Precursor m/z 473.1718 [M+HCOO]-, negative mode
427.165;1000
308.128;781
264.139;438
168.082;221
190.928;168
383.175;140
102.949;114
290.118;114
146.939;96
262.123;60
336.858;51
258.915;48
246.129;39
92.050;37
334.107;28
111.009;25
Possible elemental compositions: C26H24N2O4 (0.0 ppm), C19H29F4O4P (-0.8 ppm), C14H28N4O11 (-4.3 ppm), C18H28F4N2O3S (-4.9 ppm); 88 CHNOPSFCl formulas within 5 ppm. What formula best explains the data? C26H24N2O4. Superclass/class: Organic oxygen compounds > Organooxygen compounds > Carbonyl compounds. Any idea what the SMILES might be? O=C(Nc1ccccc1)Nc1ccc(-c2ccc(C(=O)C3CCCC3C(=O)O)cc2)cc1. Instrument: Orbitrap ID-X. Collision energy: merged NCE 15/20/60.
